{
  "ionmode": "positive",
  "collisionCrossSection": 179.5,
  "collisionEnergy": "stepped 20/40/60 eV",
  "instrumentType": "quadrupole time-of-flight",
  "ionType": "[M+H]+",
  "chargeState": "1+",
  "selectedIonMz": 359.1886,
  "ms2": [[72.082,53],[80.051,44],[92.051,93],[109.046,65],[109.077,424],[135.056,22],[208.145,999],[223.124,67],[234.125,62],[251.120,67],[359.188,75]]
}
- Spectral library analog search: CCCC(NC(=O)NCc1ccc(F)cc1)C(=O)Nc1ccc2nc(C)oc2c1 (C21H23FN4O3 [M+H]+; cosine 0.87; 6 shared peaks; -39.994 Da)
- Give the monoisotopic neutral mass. 358.1805
- From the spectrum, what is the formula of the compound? C19H23FN4O2
- The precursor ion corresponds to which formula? C19H24FN4O2+
- Structure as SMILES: CCCC(NC(=O)NCc1ccc(F)cc1)C(=O)NCc1cccnc1
